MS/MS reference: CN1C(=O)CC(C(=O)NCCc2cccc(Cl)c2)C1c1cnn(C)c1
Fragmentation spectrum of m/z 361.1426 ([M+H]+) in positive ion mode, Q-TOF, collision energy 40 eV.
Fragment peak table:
70.065	4
80.050	3
94.065	8
95.061	5
98.060	27
103.054	7
119.061	15
121.076	100
123.092	8
124.087	41
135.056	15
139.031	25
147.055	37
149.071	35
150.103	3
178.098	60
180.113	12
206.093	15
248.095	11
302.106	4
Ion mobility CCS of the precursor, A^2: 181.8
